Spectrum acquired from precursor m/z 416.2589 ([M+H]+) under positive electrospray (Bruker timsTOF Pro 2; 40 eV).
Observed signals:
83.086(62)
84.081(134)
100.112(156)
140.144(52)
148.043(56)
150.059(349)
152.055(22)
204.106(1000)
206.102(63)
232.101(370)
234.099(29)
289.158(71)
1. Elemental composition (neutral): C20H37N3O4S
2. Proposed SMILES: C1(C(=O)NC(C)(C)C(=O)NCC2CCCC2)CCN(S(=O)(=O)CCCC)CC1
